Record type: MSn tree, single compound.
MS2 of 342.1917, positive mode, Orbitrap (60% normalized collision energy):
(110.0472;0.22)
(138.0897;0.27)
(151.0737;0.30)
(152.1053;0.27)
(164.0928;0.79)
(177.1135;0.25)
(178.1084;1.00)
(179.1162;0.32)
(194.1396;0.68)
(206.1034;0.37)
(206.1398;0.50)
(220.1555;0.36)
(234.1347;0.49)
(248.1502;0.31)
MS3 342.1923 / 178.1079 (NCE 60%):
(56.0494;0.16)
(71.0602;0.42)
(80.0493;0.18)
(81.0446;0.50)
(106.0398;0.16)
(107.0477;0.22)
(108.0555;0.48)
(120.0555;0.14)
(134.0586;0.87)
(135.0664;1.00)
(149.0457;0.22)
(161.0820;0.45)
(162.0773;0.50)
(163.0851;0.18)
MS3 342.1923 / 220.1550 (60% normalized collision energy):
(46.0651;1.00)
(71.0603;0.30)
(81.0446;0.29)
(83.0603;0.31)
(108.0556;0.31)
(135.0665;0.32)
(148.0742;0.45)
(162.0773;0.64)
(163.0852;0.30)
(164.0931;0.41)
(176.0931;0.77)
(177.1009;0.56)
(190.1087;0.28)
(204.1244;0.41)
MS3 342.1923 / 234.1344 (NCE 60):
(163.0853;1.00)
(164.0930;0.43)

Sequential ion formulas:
C18H24N5O2+, minus C10H12O2 gives C8H12N5+
C18H24N5O2+, minus C7H6O2 gives C11H18N5+
C18H24N5O2+, minus C7H8O gives C11H16N5O+
{"adduct": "[M+H]+", "formula": "C18H23N5O2", "smiles": "c1ccccc1OCC(=O)Nc1cnc(N2CCCC2)nc1N(C)C"}
